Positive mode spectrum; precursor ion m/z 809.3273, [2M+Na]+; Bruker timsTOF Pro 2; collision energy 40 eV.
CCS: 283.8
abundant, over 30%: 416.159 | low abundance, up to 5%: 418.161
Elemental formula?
C22H23N3O4
Deduce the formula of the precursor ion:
C44H46N6NaO8+
RDBE:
13
